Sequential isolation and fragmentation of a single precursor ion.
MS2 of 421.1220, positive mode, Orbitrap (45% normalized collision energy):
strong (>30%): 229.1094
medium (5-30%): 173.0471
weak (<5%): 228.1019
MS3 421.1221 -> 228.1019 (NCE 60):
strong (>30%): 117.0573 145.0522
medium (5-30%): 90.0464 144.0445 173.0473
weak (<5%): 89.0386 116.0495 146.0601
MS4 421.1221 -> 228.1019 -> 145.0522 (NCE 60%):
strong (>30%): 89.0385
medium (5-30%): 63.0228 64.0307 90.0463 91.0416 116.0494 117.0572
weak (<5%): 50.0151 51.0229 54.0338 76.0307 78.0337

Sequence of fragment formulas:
C23H21N2O4S+ -(C9H7NO2S)-> C14H14NO2+ -(C5H7O)-> C9H7NO+
What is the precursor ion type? [M+H]+. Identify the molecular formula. C23H20N2O4S. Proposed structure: c12ccc(NS(=O)(=O)c3cccc4cccnc34)cc1c1c(o2)CC(C)(C)CC1=O.
